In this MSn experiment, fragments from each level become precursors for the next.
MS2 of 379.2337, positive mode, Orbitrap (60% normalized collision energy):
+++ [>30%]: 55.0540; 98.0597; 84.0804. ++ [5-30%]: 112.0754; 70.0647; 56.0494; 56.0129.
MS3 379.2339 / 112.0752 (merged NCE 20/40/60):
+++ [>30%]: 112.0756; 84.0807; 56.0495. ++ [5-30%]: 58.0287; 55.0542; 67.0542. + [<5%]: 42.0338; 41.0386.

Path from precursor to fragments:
C19H31N4O4+, minus C13H21N3O3 gives C6H10NO+
How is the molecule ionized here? [M+H]+. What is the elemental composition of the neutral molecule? C19H30N4O4. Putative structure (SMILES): COCC1(c2noc(C3CCN(C(=O)N4CCCC4)CC3)n2)CCOCC1.
